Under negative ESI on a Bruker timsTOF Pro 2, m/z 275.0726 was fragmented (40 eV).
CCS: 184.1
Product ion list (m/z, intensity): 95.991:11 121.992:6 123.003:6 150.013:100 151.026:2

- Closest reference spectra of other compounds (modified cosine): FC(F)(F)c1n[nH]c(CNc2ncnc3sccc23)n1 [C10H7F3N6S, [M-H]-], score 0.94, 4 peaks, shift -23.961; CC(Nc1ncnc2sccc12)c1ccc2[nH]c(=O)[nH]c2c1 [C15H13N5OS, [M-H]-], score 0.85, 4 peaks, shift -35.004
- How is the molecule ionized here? [M-H]-
- Neutral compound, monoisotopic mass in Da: 276.0793
- Candidate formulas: C11H12N6OS (+2.0 ppm), C8H18F2N2O2S2 (+7.6 ppm), C13H21ClS2 (+9.3 ppm); 39 CHNOPSFCl formulas within 10 ppm
- What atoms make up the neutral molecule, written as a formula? C11H12N6OS
- Assign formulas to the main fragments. 150.013 C6H4N3S-
- In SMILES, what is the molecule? COCc1nnc(CNc2ncnc3sccc23)[nH]1
